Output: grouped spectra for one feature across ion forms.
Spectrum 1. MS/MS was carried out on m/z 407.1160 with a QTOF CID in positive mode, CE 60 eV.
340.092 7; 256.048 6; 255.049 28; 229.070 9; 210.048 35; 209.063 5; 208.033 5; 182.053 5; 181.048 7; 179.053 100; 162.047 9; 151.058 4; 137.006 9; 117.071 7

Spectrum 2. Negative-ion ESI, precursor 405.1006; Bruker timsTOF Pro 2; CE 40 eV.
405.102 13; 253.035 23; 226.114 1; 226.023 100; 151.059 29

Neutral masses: 406.1087 from 407.1160 as [M+H]+, 406.1079 from 405.1006 as [M-H]-.
Write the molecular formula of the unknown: C19H17F3N4OS
Which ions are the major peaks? from the [M+H]+ precursor, 255.049 C10H6F3N4O+, 229.070 C9H8F3N4+, 209.063 C9H7F2N4+, 137.006 C7H5OS+
Propose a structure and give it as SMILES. C1c2cc(C(=O)Nc3ccc(-n4cncn4)cc3C(F)(F)F)sc2CCC1C
